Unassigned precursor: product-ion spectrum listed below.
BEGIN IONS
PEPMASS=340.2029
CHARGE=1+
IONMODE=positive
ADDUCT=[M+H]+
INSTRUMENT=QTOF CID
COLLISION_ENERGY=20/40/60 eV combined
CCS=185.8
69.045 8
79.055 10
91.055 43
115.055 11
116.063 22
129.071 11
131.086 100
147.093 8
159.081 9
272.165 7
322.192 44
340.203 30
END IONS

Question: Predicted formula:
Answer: C20H25N3O2
Question: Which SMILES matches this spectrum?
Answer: OC1CC(Cn2cccn2)CC1NC(=O)C1(c2cccc(C)c2)CC1
